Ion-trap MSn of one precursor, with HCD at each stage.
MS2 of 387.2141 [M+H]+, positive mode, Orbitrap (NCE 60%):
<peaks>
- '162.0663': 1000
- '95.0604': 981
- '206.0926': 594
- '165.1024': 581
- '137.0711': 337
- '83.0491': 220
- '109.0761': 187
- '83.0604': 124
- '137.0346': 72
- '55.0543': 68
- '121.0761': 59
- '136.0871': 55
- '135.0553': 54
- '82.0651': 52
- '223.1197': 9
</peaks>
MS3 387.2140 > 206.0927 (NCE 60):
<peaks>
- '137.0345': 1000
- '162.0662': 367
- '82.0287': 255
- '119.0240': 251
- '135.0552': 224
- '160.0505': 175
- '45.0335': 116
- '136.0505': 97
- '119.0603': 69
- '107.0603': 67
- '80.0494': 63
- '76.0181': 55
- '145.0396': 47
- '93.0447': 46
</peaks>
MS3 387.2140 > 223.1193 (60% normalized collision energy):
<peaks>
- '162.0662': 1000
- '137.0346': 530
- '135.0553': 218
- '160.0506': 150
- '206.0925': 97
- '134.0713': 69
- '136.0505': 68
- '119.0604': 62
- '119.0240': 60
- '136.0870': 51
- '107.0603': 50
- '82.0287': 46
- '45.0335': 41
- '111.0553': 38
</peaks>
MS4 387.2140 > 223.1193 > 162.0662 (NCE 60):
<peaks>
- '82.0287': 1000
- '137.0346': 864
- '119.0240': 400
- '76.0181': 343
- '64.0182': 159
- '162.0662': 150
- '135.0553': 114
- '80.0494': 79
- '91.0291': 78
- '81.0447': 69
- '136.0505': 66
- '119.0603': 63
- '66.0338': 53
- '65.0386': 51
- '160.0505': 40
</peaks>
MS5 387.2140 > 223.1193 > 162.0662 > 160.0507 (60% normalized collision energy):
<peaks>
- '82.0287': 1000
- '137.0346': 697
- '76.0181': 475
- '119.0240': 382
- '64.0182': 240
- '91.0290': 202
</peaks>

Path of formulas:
C19H27N6O3+ -(C9H15N3O)-> C10H12N3O2+
C19H27N6O3+ -(C9H12N2O)-> C10H15N4O2+ -(C2H7NO)-> C8H8N3O+ -(H2)-> C8H6N3O+
Formula: C19H26N6O3
Smiles: Cn1cc(C2OCCCC2NC(=O)Nc2ccc(N3CCOCC3)nc2)cn1
